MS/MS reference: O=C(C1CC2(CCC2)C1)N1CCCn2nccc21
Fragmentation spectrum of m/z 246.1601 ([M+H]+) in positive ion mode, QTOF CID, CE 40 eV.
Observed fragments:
strong (>30%): 96.0560 [C4H6N3+] 124.0875 [C6H10N3+]
medium (5-30%): 67.0548 [C5H7+] 95.0859 [C7H11+]
weak (<5%): 93.0704 [C7H9+]
